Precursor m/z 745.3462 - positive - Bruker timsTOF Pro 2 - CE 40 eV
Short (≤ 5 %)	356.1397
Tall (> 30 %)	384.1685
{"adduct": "[2M+Na]+", "formula": "C22H23N3O2", "precursor_ion": "C44H46N6NaO4+", "rdbe": "13", "name": "1-(4-methoxyphenyl)-N-[(1-phenyl-1H-imidazol-2-yl)methyl]cyclobutane-1-carboxamide", "smiles": "COc1ccc(C2(C(=O)NCc3nccn3-c3ccccc3)CCC2)cc1"}
